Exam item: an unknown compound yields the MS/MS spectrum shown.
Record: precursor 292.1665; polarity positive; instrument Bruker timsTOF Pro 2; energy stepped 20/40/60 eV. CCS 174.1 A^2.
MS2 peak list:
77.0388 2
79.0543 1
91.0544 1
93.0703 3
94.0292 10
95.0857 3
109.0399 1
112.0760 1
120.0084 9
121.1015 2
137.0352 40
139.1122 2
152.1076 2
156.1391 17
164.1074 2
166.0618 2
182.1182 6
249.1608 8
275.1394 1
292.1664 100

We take [M+H]+, so the intact neutral weighs 292.1665 - 1.0073 = 291.1592 Da.
Formula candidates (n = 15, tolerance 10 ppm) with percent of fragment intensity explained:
C15H21N3O3 +3.2 ppm, 100%
C9H22N7O2P +6.7 ppm, 46%
C10H19F2N7O -9.2 ppm, 41%
The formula C15H21N3O3 best accounts for the observed fragments, at +3.2 ppm and RDBE 7.
Here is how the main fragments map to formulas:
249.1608 C14H21N2O2+, loss of isocyanic acid (CHNO)
182.1182 C10H16NO2+, loss of C5H6N2O
156.1391 C9H18NO+, loss of C6H4N2O2
137.0352 C6H5N2O2+, loss of C9H17NO
120.0084 C6H2NO2+, loss of C9H20N2O
94.0292 C5H4NO+, loss of C10H18N2O2
The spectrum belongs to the C15H21N3O3 compound CC1N(C(=O)c2cc(C(N)=O)c[nH]2)CCC12CCOCC2.
